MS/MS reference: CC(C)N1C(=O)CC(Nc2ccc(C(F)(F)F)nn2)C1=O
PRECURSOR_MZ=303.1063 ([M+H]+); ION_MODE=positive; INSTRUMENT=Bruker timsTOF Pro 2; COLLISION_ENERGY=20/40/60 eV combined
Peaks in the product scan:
peaks = [(80.0136, 48, "C4H2NO+"), (98.0242, 93, "C4H4NO2+"), (140.0711, 76, "C7H10NO2+"), (164.0435, 100, "C5H5F3N3+"), (188.0434, 30, "C7H5F3N3+"), (190.0590, 69, "C7H7F3N3+"), (216.0385, 52, "C8H5F3N3O+"), (303.1070, 90, "C12H14F3N4O2+")]
